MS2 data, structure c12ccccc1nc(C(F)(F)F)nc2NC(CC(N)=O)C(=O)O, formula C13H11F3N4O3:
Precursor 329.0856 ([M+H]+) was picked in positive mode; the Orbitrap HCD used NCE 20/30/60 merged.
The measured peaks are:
+++ (> 30 %): 329.0855, 270.0484, 312.0591, 240.0742, 214.0587. ++ (5–30 %): 199.0477, 266.0534, 283.0801, 129.0447, 213.0635, 226.0588, 206.0525.
